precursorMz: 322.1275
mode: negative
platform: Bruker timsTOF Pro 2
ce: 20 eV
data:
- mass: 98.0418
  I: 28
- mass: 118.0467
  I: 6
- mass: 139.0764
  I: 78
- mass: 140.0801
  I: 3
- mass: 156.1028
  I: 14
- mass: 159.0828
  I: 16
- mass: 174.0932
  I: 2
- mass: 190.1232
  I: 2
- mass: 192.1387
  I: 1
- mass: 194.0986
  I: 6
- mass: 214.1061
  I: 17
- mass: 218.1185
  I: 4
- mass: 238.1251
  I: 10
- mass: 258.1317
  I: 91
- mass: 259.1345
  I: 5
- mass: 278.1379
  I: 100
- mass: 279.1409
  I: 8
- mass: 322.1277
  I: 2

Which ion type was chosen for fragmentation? [M-H]-
Monoisotopic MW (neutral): 323.1344
Which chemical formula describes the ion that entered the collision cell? C14H19F3NO4-
Key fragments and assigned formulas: 278.1379 C13H19F3NO2-, 258.1317 C13H18F2NO2-, 139.0764 C8H11O2-
Assignment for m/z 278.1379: C13H19F3NO2-
Neutral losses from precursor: CO2 (carbon dioxide) to 278.1379
Which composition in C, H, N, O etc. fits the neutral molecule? C14H20F3NO4
RDB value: 4
Detected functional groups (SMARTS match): carboxylic acid; amide; pyrrolidine; trifluoromethyl
Suggested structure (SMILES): CC1OC(C)C(C(=O)N2CCC(C(=O)O)(C(F)(F)F)C2)C1C
What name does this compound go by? 3-(trifluoromethyl)-1-(2,4,5-trimethyloxolane-3-carbonyl)pyrrolidine-3-carboxylic acid
